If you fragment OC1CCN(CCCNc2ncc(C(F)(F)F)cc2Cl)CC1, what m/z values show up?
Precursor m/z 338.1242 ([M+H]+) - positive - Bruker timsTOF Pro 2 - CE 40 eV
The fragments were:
**high** 209.0094, 237.0405
**mid** 114.0917
**low** 98.0966, 142.1229
CCS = 172.1
